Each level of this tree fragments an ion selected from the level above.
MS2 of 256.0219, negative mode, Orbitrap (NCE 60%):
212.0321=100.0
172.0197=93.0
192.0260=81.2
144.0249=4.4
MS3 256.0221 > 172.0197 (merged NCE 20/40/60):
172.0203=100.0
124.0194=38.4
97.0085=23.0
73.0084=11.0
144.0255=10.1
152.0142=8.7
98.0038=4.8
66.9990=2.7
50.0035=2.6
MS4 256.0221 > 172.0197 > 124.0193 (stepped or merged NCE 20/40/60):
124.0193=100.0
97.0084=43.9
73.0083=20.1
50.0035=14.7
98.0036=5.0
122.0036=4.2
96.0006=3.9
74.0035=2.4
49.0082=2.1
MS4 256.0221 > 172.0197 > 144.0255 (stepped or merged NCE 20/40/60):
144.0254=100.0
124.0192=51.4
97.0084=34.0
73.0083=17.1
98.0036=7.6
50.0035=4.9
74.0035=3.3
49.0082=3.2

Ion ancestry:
C11H5F3NO3- -(CH2F2O2)-> C10H3FNO- -(CHFO)-> C9H2N-
C11H5F3NO3- -(CH2F2O2)-> C10H3FNO- -(CO)-> C9H3FN-
Which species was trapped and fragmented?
[M-H]-
Formula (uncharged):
C11H6F3NO3
Any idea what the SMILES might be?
O=C(O)c1c[nH]c2c(C(F)(F)F)cccc2c1=O
